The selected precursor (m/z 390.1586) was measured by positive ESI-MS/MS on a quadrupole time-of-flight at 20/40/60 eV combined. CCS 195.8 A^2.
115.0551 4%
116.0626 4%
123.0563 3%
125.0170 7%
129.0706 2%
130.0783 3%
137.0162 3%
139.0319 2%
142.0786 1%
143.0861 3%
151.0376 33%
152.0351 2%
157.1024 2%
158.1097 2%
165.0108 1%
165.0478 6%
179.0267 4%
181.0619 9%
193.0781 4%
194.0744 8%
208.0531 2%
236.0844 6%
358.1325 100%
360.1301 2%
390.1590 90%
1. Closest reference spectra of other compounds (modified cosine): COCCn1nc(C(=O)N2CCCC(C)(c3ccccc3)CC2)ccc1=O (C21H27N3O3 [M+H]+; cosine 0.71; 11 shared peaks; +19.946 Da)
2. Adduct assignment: [M+H]+
3. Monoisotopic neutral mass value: 389.1506
4. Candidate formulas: C20H24ClN3O3 (+1.8 ppm), C15H26F3NO5S (+7.6 ppm), C24H24NO2P (-8.1 ppm), C13H23N7O5S (+8.2 ppm), C11H25FN5O7P (+9.7 ppm); 107 CHNOPSFCl formulas within 10 ppm
5. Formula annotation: C20H24ClN3O3
6. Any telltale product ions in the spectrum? 125.0170 = chlorobenzyl
7. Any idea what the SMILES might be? COCCn1nc(C(=O)N2CCC(C)(c3ccc(Cl)cc3)CC2)ccc1=O
